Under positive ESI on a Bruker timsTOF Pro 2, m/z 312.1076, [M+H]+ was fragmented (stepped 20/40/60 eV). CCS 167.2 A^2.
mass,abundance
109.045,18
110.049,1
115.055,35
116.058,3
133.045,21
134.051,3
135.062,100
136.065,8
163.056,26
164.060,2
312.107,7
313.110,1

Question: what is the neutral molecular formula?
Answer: C15H18FNO3S
Question: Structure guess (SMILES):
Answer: CC1C(NC(=O)C2(c3ccccc3F)CC2)CCS1(=O)=O
